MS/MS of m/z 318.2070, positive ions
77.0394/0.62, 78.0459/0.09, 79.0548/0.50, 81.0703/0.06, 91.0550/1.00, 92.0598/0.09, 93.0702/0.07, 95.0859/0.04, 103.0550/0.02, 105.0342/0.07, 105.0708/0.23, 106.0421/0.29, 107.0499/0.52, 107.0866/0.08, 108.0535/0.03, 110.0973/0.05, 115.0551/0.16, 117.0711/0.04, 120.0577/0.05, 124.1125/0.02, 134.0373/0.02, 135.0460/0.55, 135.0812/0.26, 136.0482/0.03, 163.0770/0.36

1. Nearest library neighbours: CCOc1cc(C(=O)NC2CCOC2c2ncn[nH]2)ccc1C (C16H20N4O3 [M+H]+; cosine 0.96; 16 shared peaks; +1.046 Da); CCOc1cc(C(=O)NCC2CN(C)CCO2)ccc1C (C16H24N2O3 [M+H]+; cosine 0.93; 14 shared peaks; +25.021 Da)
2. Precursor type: [M+H]+
3. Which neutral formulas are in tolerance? C19H27NO3 (+2.0 ppm), C17H29F2NS (+2.7 ppm), C14H27F4NO2 (+6.1 ppm), C12H24FN7O2 (+6.8 ppm), C17H26F3NO (+9.7 ppm); 13 CHNOPSFCl formulas within 10 ppm
4. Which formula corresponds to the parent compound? C19H27NO3
5. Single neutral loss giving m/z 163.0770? C9H17NO
6. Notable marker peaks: 105.0342 = benzoyl, 77.0394 = phenyl
7. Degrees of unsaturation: 7
8. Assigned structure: CCOc1cc(C(=O)N2CCC(C3CCOCC3)C2)ccc1C
9. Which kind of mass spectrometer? Bruker timsTOF Pro 2
10. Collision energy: 60 eV
11. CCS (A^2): 185.0
